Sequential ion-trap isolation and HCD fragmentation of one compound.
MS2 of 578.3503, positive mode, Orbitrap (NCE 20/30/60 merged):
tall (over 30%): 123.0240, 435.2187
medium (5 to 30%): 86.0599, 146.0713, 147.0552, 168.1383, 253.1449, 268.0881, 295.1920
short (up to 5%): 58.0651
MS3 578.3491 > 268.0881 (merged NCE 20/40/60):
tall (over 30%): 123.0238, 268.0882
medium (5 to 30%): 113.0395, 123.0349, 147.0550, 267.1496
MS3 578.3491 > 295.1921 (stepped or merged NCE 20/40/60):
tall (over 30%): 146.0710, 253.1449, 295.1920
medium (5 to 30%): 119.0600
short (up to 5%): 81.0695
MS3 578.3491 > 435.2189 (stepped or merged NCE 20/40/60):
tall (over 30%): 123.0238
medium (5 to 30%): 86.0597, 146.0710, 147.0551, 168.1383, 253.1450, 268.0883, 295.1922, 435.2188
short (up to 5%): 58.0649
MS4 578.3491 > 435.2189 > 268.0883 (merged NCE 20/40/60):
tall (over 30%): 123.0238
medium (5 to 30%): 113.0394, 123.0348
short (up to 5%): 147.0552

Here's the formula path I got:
C33H45FN5O3+ -(C18H34N2O2)-> C15H11FN3O+
C33H45FN5O3+ -(C15H22FNO3)-> C18H23N4+
C33H45FN5O3+ -(C8H17NO)-> C25H28FN4O2+ -(C10H17NO)-> C15H11FN3O+
Q: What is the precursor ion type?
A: [M+H]+
Q: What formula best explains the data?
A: C33H44FN5O3
Q: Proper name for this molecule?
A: Belizatinib
Q: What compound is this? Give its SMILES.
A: CC(C)NC(=O)C1CCC(n2c(NC(=O)c3ccc(F)cc3)nc3ccc(CN4CCC(C(C)(C)O)CC4)cc32)CC1
